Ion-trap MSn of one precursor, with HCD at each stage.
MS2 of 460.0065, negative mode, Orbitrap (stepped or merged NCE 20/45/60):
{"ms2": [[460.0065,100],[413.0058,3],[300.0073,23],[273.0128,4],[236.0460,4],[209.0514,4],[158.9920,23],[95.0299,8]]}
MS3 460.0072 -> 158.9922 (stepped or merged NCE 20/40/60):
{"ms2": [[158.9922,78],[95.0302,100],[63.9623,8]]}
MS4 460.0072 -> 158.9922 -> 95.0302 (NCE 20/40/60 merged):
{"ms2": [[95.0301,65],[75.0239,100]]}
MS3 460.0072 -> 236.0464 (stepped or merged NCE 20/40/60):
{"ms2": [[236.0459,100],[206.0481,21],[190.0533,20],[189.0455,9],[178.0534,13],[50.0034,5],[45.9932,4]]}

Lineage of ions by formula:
C19H11FN3O6S2- -(C13H7N3O4S)-> C6H4FO2S- -(O2S)-> C6H4F-
Adduct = [M-H]-
Formula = C19H12FN3O6S2
Name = AMZ30
Smiles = N#CC(=Cc1cccn1S(=O)(=O)c1cccc([N+](=O)[O-])c1)S(=O)(=O)c1ccc(F)cc1
